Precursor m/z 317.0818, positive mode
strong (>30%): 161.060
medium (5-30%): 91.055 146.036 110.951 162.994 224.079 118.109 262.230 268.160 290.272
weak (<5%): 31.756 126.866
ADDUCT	[M+H]+
FORMULA	C13H12N6O2S
SMILES	CN(c1cccnc1)S(=O)(=O)c1cccc(-n2cnnn2)c1
INSTRUMENT	Bruker timsTOF Pro 2
COLLISION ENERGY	40 eV
CCS	187.4
